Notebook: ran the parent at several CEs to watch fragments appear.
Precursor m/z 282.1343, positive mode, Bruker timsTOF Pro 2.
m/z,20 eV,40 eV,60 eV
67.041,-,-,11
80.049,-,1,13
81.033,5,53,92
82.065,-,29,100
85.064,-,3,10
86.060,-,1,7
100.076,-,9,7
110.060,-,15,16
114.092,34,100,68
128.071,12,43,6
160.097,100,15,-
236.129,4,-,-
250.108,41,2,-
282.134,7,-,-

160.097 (C7H14NO3+) rules the low-energy spectrum, and 82.065 (C5H8N+) rules the high-energy one.
Adduct	[M+H]+
Fragments	250.108 C13H16NO4+; 160.097 C7H14NO3+; 128.071 C6H10NO2+; 114.092 C6H12NO+; 110.060 C6H8NO+; 82.065 C5H8N+; 81.033 C5H5O+; 80.049 C5H6N+
Formula	C14H19NO5
Smiles	COCC1(C(=O)O)CCCN1C(=O)CCc1ccco1
Name	1-[3-(furan-2-yl)propanoyl]-2-(methoxymethyl)pyrrolidine-2-carboxylic acid
